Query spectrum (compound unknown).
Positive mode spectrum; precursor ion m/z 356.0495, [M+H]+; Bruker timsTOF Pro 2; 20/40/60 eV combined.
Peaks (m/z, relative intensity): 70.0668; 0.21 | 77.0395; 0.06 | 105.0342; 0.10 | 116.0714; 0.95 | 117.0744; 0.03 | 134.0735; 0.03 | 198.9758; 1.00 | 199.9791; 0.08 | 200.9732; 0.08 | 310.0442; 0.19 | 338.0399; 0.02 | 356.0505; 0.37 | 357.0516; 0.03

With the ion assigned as [M+H]+, the free molecule has mass 356.0495 - 1.0073 = 355.0422.
Elemental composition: C15H18BrNO4, +0.9 ppm, RDBE 7.
Annotated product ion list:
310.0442 C14H17BrNO2+, loss of formic acid (or H2O + CO) (CH2O2)
198.9758 C8H8BrO+, loss of C7H11NO3
116.0714 C5H10NO2+, loss of C10H9BrO2
105.0342 C7H5O+, loss of C8H14BrNO3
77.0395 C6H5+, loss of C9H14BrNO4; phenyl
70.0668 C4H8N+, loss of C11H11BrO4; pyrrolinium (proline/pyrrolidine immonium)
Suggested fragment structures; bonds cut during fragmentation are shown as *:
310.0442 *C1CCCN1C(=O)CCc1ccc(OC)c(Br)c1
198.9758 *Cc1ccc(OC)c(Br)c1
116.0714 *N1CCCC1C(=O)O
105.0342 *c1ccc(OC)c(*)c1
Conclusion: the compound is COc1ccc(CCC(=O)N2CCCC2C(=O)O)cc1Br, formula C15H18BrNO4.
